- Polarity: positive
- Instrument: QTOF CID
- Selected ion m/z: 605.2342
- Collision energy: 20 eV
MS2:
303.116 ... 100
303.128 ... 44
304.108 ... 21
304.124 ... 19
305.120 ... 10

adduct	[2M+H]+
neutral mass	302.1123
formula	C13H22N2O2S2
